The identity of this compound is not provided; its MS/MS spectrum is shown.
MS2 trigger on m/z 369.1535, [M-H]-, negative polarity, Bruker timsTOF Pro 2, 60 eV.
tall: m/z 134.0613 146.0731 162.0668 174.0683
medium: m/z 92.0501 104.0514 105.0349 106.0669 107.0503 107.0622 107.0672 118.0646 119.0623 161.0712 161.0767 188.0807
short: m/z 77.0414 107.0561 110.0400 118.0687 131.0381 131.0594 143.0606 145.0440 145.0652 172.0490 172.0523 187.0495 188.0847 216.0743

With [M-H]- as the ion type, we get M = 369.1535 + 1.0073 = 370.1608.
Formula: C17H21F3N4O2, -2.4 ppm, RDBE 8 (one of 80 candidates at 10 ppm).
MS2 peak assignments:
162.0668 C8H8N3O-, loss of C9H12F3NO
161.0712 C9H9N2O-, loss of C8H11F3N2O
143.0606 C9H7N2-, loss of C8H13F3N2O2
118.0646 C8H8N-, loss of C9H12F3N3O2
107.0672 C5H9F2-, loss of C12H11FN4O2
107.0503 C7H7O-, loss of C10H13F3N4O
105.0349 C7H5O-, loss of C10H15F3N4O
92.0501 C6H6N-, loss of C11H14F3N3O2
Proposed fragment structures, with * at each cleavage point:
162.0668 *c1c(C)nc2cc(O)nn2c1C
Output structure Cc1nc2cc(O)nn2c(C)c1CCC(=O)N1CC(C)(CC(F)(F)F)C1, formula C17H21F3N4O2.
